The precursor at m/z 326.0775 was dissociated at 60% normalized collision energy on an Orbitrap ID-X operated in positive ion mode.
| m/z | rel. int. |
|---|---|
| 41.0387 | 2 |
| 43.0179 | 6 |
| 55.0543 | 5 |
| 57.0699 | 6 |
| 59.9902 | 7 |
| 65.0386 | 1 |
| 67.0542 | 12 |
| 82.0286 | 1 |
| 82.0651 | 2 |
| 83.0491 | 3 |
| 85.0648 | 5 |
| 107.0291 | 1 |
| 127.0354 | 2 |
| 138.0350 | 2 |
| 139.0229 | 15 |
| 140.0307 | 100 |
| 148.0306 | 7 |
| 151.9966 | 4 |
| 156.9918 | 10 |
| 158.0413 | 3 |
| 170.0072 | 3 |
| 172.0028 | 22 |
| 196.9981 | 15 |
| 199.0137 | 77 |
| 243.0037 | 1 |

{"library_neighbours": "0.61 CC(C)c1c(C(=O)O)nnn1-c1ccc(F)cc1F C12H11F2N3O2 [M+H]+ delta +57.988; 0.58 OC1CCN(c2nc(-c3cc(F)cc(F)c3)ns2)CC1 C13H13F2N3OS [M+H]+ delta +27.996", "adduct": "[M+H]+", "neutral_mass": "325.0697", "formula": "C14H13F2N3O2S", "rdbe": "9", "smiles": "N(CC1CCCO1)C(=O)c1nnc(-c2c(F)cccc2F)s1"}
